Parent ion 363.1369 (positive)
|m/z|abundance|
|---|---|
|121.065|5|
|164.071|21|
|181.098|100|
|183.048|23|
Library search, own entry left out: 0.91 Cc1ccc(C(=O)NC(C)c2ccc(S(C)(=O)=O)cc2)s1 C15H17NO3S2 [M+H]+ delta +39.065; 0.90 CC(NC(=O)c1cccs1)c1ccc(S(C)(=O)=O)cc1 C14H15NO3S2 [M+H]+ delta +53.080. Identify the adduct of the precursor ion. [M+H]+. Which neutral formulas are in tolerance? C18H22N2O4S (-1.1 ppm), C19H15FN6O (+1.3 ppm), C14H29F2O2PS2 (-5.1 ppm); 106 CHNOPSFCl formulas within 10 ppm. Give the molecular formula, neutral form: C18H22N2O4S. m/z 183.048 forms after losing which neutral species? C9H12N2O2. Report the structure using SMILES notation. C1CCCC1c1nc(C(=O)NC(C)c2ccc(S(C)(=O)=O)cc2)co1. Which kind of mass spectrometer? Bruker timsTOF Pro 2. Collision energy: 20 eV. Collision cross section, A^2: 196.0.
